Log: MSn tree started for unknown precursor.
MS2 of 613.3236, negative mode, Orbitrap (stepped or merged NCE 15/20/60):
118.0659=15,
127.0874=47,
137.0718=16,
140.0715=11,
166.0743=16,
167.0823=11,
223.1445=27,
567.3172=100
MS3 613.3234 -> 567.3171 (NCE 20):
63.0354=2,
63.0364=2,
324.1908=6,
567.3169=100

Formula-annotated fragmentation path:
C32H45N4O8- -(CH2O2)-> C31H43N4O6-
1. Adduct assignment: [M+HCOO]-
2. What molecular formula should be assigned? C31H44N4O6
3. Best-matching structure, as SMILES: O=C1NC(Cc2ccccc2)C(=O)NC(CC(C)C)C(=O)N2CCCCC2C(=O)NC1CCCCCC(=O)C1CO1
